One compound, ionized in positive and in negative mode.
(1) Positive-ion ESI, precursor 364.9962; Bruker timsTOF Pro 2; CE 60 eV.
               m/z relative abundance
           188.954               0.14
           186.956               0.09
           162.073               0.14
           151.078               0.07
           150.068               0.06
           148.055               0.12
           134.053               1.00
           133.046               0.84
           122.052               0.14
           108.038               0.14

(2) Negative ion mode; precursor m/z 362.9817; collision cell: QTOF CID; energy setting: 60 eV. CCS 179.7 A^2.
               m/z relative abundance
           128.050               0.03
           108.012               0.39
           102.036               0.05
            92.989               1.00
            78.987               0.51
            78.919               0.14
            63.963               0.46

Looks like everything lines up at 363.9889 from 364.9962 as [M+H]+; 363.9890 from 362.9817 as [M-H]- neutral.
formula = C12H14BrFN2O3S
fragments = from the [M-H]- precursor, 108.012 C2H6NO2S-; 92.989 CH3NO2S-; 78.987 CH3O2S-; 78.919 Br-; 63.963 O2S-
smiles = CNS(=O)(=O)CC(=O)NC1CC1c1ccc(Br)c(F)c1
